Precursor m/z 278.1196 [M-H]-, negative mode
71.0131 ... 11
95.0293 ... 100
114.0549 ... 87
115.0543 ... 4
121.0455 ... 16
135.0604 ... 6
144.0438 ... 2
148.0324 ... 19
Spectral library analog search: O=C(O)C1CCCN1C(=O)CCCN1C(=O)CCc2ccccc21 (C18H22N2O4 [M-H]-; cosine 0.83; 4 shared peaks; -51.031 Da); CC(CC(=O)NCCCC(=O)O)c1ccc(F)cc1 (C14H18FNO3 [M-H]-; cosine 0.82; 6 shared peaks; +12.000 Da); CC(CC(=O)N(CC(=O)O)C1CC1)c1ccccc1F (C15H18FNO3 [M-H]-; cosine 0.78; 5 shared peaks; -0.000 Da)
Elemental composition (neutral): C15H18FNO3
Structure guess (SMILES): OC(=O)C1CC(NC(=O)CC(C)c2ccc(F)cc2)C1
Instrument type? Bruker timsTOF Pro 2
Collision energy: 60 eV
Collision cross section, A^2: 186.0
